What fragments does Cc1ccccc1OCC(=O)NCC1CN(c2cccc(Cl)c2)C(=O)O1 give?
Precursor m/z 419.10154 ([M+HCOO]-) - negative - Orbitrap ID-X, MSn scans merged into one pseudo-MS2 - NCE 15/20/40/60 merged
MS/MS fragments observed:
44.99766 4
82.02975 7
106.04248 5
107.05014 100
126.01151 4
221.04791 3
329.10515 39
